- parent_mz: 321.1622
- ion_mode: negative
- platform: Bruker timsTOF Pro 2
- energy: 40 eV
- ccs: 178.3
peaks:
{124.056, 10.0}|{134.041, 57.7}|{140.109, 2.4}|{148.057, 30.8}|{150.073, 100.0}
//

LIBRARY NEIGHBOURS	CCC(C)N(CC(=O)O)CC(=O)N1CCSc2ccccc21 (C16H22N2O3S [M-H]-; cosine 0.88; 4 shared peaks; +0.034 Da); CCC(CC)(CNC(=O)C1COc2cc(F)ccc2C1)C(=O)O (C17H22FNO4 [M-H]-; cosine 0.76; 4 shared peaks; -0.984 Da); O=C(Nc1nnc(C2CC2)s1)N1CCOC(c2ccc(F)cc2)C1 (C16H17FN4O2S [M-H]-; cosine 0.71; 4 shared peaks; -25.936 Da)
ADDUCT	[M-H]-
FORMULA	C17H23FN2O3
FRAGMENTS	150.073 C9H9FN-, 148.057 C9H7FN-, 134.041 C8H5FN-, 124.056 C7H7FN-
SMILES	CCCN(CC(=O)O)C1CCCN(c2ccc(F)cc2C)C1=O
